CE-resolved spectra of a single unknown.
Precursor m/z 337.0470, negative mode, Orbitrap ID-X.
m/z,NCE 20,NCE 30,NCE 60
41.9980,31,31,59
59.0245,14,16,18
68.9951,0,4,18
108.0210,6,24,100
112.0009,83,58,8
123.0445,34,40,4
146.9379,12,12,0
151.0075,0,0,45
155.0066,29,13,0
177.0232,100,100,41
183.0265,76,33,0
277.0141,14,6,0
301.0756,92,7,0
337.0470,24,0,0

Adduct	[M-H]-
Fragments	277.0141 C11H8F3O3S-; 68.9951 CF3-; 59.0245 CH3N2O-; 41.9980 CNO-
Formula	C12H13F3N2O4S
Smiles	CCOC(=O)C1C(c2cccs2)NC(=O)NC1(O)C(F)(F)F
